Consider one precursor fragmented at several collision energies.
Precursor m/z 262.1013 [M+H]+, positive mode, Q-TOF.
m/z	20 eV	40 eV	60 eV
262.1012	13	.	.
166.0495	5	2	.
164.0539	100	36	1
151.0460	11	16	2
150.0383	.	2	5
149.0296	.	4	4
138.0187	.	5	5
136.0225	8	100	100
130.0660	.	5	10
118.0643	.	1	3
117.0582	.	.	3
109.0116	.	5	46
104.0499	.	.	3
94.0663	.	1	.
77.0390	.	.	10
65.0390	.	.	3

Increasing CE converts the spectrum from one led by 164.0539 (C9H10NS+) to one led by 136.0225 (C7H6NS+).
{"fragments": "164.0539 C9H10NS+, 151.0460 C8H9NS+, 136.0225 C7H6NS+, 109.0116 C6H5S+", "formula": "C13H15N3OS", "smiles": "N#CCCNC(=O)CN1CCSc2ccccc21"}
